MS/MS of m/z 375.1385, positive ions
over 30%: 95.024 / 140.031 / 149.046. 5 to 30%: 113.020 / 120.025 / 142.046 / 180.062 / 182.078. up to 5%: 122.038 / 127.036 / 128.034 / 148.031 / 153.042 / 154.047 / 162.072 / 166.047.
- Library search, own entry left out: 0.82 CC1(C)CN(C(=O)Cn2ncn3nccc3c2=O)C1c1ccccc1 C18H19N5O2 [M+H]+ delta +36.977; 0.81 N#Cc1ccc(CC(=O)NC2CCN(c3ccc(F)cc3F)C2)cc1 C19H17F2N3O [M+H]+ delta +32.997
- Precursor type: [M+H]+
- Which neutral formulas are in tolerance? C17H16F2N6O2 (+2.5 ppm), C15H24FN4O2PS (-7.9 ppm), C10H21F2N6O5P (+8.9 ppm), C17H21F3N2O2S (+9.7 ppm); 113 CHNOPSFCl formulas within 10 ppm
- MolecularFormula: C17H16F2N6O2
- Putative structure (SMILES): O=C(Cn1ncn2nccc2c1=O)NC1CCN(c2ccc(F)cc2F)C1
- Which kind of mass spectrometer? Bruker timsTOF Pro 2
- Collision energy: 60 eV
- Collision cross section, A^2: 185.5
